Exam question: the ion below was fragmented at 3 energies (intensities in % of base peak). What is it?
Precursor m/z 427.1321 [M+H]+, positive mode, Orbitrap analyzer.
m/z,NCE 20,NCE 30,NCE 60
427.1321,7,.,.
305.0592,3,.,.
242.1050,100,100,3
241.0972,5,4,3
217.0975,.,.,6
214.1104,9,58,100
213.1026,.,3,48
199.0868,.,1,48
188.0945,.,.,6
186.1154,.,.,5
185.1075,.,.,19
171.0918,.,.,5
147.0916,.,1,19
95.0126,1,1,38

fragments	213.1026 C13H13N2O+; 199.0868 C12H11N2O+; 185.1075 C12H13N2+; 147.0916 C9H11N2+; 95.0126 C5H3O2+
formula	C22H22N2O5S
smiles	COc1ccc(C)cc1S(=O)(=O)Nc1ccc2c(c1)N(C(=O)c1ccco1)CCC2
